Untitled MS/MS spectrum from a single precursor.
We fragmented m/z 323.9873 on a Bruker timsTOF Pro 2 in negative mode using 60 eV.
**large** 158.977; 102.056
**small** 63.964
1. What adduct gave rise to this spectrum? [M-H]-
2. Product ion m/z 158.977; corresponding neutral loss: C4H7NO4S
3. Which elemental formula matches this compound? C11H13Cl2NO4S
4. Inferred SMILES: CC(C(=O)O)N(C)S(=O)(=O)Cc1c(Cl)cccc1Cl
